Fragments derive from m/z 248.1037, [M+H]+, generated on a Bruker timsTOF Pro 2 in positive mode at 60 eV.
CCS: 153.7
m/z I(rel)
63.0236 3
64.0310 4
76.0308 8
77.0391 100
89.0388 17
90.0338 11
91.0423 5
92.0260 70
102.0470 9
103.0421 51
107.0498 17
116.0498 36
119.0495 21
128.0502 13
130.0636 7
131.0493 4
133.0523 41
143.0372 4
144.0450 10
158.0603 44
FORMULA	C12H13N3O3
GROUPS	amide, methoxy, benzene ring
SMILES	CNC(=O)Cc1noc(-c2cccc(OC)c2)n1
